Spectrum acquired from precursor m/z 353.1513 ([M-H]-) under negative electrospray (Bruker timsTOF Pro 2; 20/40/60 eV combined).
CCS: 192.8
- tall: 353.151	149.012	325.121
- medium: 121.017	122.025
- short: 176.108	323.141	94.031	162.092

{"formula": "C20H22N2O4", "smiles": "CCN(CC(=O)Nc1ccc2c(c1)OCCO2)C(=O)c1cccc(C)c1"}
